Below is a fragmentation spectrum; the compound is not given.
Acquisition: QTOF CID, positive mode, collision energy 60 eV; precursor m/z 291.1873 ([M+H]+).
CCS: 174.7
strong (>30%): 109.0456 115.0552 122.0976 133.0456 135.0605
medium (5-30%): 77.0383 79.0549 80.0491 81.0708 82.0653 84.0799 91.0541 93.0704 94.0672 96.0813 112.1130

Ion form [M+H]+; neutral M computed as 291.1873 - 1.0073 = 290.1800.
13 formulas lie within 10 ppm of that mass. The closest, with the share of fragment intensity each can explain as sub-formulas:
C17H23FN2O +2.0 ppm, 100%
C20H22N2 +5.9 ppm, 58%
C10H20F2N8 +7.3 ppm, 60%
Best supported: C17H23FN2O, mass error +2.0 ppm, RDBE 7.
Proposed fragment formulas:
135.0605 C9H8F+, loss of C8H16N2O
133.0456 C9H6F+, loss of C8H18N2O
109.0456 C7H6F+, loss of C10H18N2O; fluorobenzyl
96.0813 C6H10N+, loss of C11H14FNO
82.0653 C5H8N+, loss of C12H16FNO
80.0491 C5H6N+, loss of C12H18FNO
77.0383 C6H5+, loss of C11H19FN2O; phenyl
Fragments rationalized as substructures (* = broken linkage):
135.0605 *C1CC1c1cccc(F)c1
133.0456 *C1CC1c1cccc(F)c1
109.0456 *C(*)c1cccc(F)c1
96.0813 *CC1CCNCC1
Identified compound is N-[2-(3-fluorophenyl)cyclopropyl]-3-(piperidin-4-yl)propanamide; C17H23FN2O; O=C(CCC1CCNCC1)NC1CC1c1cccc(F)c1
